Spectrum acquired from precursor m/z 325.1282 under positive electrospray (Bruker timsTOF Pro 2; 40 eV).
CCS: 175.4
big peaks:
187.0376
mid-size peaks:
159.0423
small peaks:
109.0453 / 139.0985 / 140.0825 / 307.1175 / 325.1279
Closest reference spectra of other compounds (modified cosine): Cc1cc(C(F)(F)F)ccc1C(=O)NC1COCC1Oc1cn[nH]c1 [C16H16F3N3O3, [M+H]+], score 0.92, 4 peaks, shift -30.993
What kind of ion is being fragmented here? [M+H]+
Neutral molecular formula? C15H15F3N4O
Which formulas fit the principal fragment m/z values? 187.0376 C9H6F3O+; 159.0423 C8H6F3+
What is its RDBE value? 9
Structure, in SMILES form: C1CC1c1nnc(NC(=O)c2ccc(C)c(C(F)(F)F)c2)n1C
